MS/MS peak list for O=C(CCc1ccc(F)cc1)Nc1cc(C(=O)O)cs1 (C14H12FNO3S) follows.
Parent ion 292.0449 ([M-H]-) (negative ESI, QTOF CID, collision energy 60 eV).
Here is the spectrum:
{"mass_to_charge": [80.9809, 81.9762, 96.9993, 98.0071, 110.0072, 111.0154, 121.0457, 164.0109], "i": [80, 98, 8, 100, 68, 75, 10, 6]}
Ion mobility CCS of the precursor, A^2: 167.3
